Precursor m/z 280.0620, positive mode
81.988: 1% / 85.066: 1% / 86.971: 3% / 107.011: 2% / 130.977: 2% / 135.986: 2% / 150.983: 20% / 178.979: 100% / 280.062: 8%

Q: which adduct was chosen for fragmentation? [M+H]+. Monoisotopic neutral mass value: 279.0541. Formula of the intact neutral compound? C11H12F3NO2S. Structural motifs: amide; alcohol; thiophene; trifluoromethyl. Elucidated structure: FC(F)(F)c1cscc1C(=O)N1CC(CCO)C1. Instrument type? Bruker timsTOF Pro 2. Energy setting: 20/40/60 eV combined. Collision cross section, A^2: 152.9.
